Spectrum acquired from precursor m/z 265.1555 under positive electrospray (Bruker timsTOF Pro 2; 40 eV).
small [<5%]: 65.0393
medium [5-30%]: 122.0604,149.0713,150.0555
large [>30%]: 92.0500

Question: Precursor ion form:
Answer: [M+H]+
Question: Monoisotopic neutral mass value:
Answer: 264.1474
Question: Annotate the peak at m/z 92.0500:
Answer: C6H6N+
Question: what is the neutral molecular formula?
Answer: C14H20N2O3
Question: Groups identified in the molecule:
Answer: amide; methoxy; pyridine
Question: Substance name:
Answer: 3-methoxy-5-methyl-N-[(oxan-3-yl)methyl]pyridine-2-carboxamide
Question: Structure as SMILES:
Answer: C1CCC(CNC(=O)c2ncc(C)cc2OC)CO1
